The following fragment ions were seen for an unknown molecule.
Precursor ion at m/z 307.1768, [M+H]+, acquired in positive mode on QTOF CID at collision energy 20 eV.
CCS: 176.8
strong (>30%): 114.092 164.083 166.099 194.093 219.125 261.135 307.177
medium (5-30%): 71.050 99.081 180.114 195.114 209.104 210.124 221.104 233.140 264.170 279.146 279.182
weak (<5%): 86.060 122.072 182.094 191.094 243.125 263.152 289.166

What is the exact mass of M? 306.1692. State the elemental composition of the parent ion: C15H23N4O3+. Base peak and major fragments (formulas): 261.135 C13H17N4O2+; 219.125 C11H15N4O+; 194.093 C9H12N3O2+; 166.099 C8H12N3O+; 114.092 C6H12NO+. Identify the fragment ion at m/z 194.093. C9H12N3O2+. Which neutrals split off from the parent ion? C2H6O (ethanol) to 261.135, C4H8O2 (C4H8O2) to 219.125. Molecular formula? C15H22N4O3. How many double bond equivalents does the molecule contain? 7. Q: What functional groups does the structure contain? amide, aniline nitrogen, morpholine, pyrimidine. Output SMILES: CCOC1(C)CC1NC(=O)c1ccnc(N2CCOCC2)n1.
